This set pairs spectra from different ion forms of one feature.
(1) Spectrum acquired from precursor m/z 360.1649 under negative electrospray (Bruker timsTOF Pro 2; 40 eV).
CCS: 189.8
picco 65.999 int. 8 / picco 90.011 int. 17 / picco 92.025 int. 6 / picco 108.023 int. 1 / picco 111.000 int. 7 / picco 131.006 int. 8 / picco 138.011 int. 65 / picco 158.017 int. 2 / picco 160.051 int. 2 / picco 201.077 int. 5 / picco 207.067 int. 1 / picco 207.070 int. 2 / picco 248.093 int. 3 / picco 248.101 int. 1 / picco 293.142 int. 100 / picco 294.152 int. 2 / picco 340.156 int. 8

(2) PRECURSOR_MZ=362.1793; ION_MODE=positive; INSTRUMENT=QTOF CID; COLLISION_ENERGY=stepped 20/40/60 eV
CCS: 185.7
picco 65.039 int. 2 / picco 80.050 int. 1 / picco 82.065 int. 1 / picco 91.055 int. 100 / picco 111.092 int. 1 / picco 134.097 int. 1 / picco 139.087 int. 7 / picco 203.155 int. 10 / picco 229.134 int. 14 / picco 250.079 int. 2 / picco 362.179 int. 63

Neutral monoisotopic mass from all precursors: 361.1722 from 360.1649 as [M-H]-, 361.1720 from 362.1793 as [M+H]+.
Formula: C18H21F2N5O
Fragments: from the [M+H]+ precursor, 229.134 C14H17N2O+, 203.155 C13H19N2+, 139.087 C7H11N2O+
Smiles: O=C(Nc1cnn(C(F)F)c1)N1CC2CN(Cc3ccccc3)CC2C1
